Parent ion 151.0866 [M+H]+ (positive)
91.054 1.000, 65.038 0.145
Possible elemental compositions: C8H10N2O (+0.1 ppm). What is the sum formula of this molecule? C8H10N2O. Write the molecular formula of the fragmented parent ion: C8H11N2O+. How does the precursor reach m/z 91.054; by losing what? CH4N2O. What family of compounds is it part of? Benzenoids / Benzene and substituted derivatives. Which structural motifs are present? urea; benzene ring. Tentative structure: NC(=O)NCc1ccccc1. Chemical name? Benzylurea. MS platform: Orbitrap ID-X. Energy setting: NCE 60.
